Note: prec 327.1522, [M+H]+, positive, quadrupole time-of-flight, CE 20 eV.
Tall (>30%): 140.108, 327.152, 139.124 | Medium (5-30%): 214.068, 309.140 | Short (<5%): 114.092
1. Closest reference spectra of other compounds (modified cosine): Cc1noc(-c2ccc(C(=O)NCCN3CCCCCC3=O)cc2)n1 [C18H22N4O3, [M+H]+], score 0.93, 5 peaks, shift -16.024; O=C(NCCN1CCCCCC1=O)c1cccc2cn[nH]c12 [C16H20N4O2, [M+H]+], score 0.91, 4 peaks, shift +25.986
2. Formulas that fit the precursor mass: C16H20F2N2O3 (+2.2 ppm), C14H25F2O4P (-2.8 ppm), C10H21F2N6O2P (+5.4 ppm), C11H23FN4O4S (+7.7 ppm), C14H20ClFN6 (+8.3 ppm); 42 CHNOPSFCl formulas within 10 ppm
3. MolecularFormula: C16H20F2N2O3
4. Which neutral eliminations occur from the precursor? H2O (water) to 309.140
5. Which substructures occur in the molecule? amide, lactam, benzene ring, aryl fluoride
6. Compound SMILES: O=C(COc1cc(F)ccc1F)NCCN1CCCCCC1=O
7. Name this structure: 2-(2,5-difluorophenoxy)-N-[2-(2-oxoazepan-1-yl)ethyl]acetamide
